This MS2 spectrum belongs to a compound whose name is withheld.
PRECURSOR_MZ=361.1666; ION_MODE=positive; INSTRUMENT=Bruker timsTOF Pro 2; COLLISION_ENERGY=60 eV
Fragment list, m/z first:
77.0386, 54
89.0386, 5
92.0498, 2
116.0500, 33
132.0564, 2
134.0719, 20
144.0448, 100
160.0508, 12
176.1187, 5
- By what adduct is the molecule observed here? [M+H]+
- Give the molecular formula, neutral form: C21H20N4O2
- Structure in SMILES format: CCCn1c(NC(=O)c2c(-c3ccccc3)noc2C)nc2ccccc21
